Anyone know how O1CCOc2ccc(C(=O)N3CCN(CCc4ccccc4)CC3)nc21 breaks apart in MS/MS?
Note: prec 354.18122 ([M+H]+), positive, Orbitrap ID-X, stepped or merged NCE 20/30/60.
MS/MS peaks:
(105.06986;26) = C8H9+
(154.04996;100)
(163.05041;15) = C8H7N2O2+
(207.07658;72) = C10H11N2O3+
(233.09233;5) = C12H13N2O3+
(311.13932;21) = C18H19N2O3+
(354.18098;40) = C20H24N3O3+
